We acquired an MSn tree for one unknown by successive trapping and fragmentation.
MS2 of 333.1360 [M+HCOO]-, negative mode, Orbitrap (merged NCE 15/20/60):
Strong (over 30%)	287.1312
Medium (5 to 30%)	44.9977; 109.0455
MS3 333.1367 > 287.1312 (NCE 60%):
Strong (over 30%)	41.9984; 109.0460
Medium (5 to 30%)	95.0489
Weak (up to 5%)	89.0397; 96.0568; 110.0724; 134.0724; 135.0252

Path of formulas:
C16H18FN4O3- -(CH2O2)-> C15H16FN4O-
Neutral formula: C15H17FN4O
SMILES: Cc1nc2n(n1)CC(NC(=O)Cc1ccc(F)cc1)CC2
